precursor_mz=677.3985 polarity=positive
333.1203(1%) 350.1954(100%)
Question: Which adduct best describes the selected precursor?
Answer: [2M+Na]+
Question: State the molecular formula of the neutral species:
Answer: C18H25N5O
Question: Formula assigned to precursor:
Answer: C36H50N10NaO2+
Question: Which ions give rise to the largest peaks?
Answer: 350.1954 C18H25N5NaO+
Question: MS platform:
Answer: Bruker timsTOF Pro 2
Question: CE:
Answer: 20 eV
Question: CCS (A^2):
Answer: 257.8
